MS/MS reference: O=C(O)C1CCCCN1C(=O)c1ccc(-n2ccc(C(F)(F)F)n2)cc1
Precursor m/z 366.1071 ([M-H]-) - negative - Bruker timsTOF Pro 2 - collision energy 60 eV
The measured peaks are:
strong (>30%): 135.018
medium (5-30%): 142.054 183.056 211.048 225.103
weak (<5%): 222.067 223.081
